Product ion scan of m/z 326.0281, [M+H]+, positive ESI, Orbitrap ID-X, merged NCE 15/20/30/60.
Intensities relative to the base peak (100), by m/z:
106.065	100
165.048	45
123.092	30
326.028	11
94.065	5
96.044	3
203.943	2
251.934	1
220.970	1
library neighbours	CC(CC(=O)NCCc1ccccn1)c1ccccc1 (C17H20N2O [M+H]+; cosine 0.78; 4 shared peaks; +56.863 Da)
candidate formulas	C14H13Cl2N3S (+0.3 ppm), C12H15Cl2FNO2P (+2.1 ppm), C11H9FN5O2PS (+3.0 ppm), C12H3F4N5O2 (-4.5 ppm); 45 CHNOPSFCl formulas within 5 ppm
formula	C14H13Cl2N3S
fragments	165.048 C8H9N2S+, 123.092 C7H11N2+, 106.065 C7H8N+
rdbe	9
name	N-(3,4-dichlorophenyl)-N'-[2-(2-pyridinyl)ethyl]thiourea
smiles	S=C(NCCc1ccccn1)Nc1ccc(Cl)c(Cl)c1
